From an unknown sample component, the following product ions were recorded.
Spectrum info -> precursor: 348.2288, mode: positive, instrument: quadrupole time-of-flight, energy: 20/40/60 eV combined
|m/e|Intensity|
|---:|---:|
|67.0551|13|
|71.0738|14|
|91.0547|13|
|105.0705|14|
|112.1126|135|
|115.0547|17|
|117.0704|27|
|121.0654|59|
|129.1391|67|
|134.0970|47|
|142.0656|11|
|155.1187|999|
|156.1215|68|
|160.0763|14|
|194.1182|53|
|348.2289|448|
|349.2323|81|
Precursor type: [M+H]+. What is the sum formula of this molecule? C19H29N3O3. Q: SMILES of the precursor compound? COC(=O)C(C)(CNC(=O)NC1CCC(N(C)C)C1)c1ccccc1.
